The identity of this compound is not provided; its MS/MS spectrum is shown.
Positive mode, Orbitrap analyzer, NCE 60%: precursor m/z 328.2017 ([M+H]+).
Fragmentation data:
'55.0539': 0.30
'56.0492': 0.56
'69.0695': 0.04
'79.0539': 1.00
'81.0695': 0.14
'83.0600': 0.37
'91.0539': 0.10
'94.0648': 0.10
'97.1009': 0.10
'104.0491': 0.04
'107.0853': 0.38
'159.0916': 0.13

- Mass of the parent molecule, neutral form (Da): 327.1947
- Elemental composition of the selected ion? C19H26N3O2+
- Assign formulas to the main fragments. 159.0916 C10H11N2+, 107.0853 C8H11+, 97.1009 C7H13+, 83.0600 C4H7N2+, 81.0695 C6H9+, 79.0539 C6H7+, 56.0492 C3H6N+, 55.0539 C4H7+
- Ion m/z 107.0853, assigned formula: C8H11+
- What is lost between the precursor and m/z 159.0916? C9H15NO2
- What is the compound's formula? C19H25N3O2
- Note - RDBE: 9
- Moieties: amide; benzene ring; pyrazole
- Suggested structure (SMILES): Cc1c(NC(=O)CCC2CCCC2)c(=O)n(-c2ccccc2)n1C
